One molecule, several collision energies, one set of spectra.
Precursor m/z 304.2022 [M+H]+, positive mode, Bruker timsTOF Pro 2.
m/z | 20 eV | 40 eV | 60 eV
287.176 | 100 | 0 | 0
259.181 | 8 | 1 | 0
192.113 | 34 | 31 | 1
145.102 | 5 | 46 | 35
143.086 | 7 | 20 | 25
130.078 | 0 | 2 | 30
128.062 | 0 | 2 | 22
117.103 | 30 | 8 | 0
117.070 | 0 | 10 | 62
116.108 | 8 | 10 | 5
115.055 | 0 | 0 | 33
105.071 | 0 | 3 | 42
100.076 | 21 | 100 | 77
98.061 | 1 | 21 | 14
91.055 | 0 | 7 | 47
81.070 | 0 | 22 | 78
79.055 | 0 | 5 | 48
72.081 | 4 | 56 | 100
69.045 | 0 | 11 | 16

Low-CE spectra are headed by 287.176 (C17H23N2O2+); high-CE spectra are headed by 72.081 (C4H10N+).
- Fragment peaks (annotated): 287.176 C17H23N2O2+; 192.113 C10H14N3O+; 145.102 C11H13+; 143.086 C11H11+; 130.078 C10H10+; 128.062 C10H8+; 117.103 C5H13N2O+; 117.070 C9H9+
- Top-ranked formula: C17H25N3O2
- 2D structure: CC1(CNC(=O)NCC(C)(C)C(N)=O)Cc2ccccc2C1
